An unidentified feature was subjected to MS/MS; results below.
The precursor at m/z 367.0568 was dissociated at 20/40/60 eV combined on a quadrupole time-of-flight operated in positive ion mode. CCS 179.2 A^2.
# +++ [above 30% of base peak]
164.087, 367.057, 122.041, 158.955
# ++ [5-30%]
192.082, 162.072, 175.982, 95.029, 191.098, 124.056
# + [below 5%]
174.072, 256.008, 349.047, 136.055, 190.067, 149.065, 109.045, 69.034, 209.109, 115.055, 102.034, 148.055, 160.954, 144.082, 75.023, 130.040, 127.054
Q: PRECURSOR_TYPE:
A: [M+H]+
Q: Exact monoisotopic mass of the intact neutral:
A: 366.0492
Q: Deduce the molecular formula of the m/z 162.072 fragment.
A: C10H9FN+
Q: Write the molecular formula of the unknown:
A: C15H16BrFN4O
Q: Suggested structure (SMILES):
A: O=C(NCc1[nH]ncc1Br)C1CCN(c2ccccc2F)C1
